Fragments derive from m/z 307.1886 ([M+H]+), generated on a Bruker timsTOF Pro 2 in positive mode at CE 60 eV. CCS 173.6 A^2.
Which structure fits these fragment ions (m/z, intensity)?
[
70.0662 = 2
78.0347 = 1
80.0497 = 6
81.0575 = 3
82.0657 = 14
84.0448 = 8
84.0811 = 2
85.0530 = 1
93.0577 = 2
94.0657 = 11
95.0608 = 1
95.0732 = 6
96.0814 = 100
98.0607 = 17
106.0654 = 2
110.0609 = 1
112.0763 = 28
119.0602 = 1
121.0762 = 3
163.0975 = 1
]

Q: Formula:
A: C14H22N6O2
Q: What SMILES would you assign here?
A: CC(C)(C)c1nc(CN2CCC(O)(Cn3ccnn3)C2)no1
